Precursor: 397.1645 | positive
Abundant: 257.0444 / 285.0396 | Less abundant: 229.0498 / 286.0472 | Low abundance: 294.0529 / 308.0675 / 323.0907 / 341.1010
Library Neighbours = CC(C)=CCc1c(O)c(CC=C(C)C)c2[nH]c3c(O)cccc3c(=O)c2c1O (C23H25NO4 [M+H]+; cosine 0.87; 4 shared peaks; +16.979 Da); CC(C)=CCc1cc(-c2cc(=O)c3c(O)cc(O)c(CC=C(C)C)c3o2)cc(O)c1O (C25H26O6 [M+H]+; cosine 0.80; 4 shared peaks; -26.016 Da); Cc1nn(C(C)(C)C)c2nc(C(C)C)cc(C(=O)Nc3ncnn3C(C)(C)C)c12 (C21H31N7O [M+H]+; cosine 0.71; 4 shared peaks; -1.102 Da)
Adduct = [M+H-H2O]+
Formula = C23H26O7
Fragments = 308.0675 C18H12O5+, 286.0472 C15H10O6+, 285.0396 C15H9O6+, 257.0444 C14H9O5+, 229.0498 C13H9O4+
Rdbe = 11
Class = Organoheterocyclic compounds / Benzopyrans
Smiles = CC(C)=CCc1c(O)cc2oc3cc(O)c(O)c(CCC(C)(C)O)c3c(=O)c2c1O
Name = Garcinone C
Instrument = Orbitrap ID-X
Collision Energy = NCE 60%
